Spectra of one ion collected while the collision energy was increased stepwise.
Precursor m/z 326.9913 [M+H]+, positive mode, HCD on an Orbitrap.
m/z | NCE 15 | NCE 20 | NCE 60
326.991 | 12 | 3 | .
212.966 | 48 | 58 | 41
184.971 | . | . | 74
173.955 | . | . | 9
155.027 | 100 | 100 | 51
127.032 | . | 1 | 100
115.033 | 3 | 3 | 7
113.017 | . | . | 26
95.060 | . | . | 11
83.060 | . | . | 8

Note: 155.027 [C6H7N2OS+] is the top peak at low CE, replaced by 127.032 [C5H7N2S+] once the energy is high.
{"fragments": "212.966 C7H6BrN2O+; 184.971 C6H6BrN2+; 155.027 C6H7N2OS+; 127.032 C5H7N2S+; 113.017 C4H5N2S+; 95.060 C5H7N2+", "formula": "C11H11BrN4OS", "smiles": "Cn1ccnc1SCC(=O)Nc1ccc(Br)cn1"}
